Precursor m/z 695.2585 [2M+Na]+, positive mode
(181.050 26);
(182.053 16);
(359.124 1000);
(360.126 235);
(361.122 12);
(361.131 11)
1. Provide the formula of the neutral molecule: C17H16N6O2
2. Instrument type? Bruker timsTOF Pro 2
3. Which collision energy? 60 eV
4. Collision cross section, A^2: 249.8
